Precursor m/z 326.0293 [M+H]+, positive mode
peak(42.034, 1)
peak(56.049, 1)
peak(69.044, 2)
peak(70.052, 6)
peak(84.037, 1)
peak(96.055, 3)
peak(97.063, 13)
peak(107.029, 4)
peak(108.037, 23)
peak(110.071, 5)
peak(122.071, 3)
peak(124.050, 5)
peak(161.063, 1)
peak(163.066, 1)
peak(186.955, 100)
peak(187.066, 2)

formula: C13H13BrFN3O
fragments: 186.955 C7H5BrF+; 124.050 C5H6N3O+; 110.071 C5H8N3+; 108.037 C7H5F+; 107.029 C7H4F+; 97.063 C4H7N3+
rdbe: 8
groups: amide; benzene ring; pyrazole; aryl fluoride; aryl bromide
smiles: CC(=O)N(Cc1cc(F)ccc1Br)c1cnn(C)c1
instrument: Orbitrap ID-X
collision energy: NCE 60
